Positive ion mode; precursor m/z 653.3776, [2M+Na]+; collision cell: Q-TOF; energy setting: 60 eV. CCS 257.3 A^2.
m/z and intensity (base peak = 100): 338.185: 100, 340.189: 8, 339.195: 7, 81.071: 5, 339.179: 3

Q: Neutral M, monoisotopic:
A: 315.1947
Q: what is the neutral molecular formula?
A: C18H25N3O2
Q: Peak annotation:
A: 81.071 C6H9+
Q: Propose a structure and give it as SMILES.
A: CC1OCCCC1C(=O)NCc1nc2ccccc2n1C(C)C
